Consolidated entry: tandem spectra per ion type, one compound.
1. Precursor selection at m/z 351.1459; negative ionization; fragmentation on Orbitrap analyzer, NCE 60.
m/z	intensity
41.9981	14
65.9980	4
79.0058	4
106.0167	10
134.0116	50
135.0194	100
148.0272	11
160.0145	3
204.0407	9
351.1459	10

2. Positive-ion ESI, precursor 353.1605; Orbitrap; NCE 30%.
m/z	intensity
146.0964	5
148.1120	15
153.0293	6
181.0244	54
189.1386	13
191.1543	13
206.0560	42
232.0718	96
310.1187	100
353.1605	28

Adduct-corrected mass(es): 352.1532 from 351.1459 as [M-H]-; 352.1532 from 353.1605 as [M+H]+.
{"formula": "C19H20N4O3", "fragments": "from the [M+H]+ precursor, 310.1187 C17H16N3O3+, 232.0718 C11H10N3O3+, 206.0560 C9H8N3O3+, 189.1386 C12H17N2+, 148.1120 C10H14N+", "smiles": "Cc1cccc(N2CCN(C(=O)c3ccc4oc(=O)[nH]c4n3)CC2)c1C"}
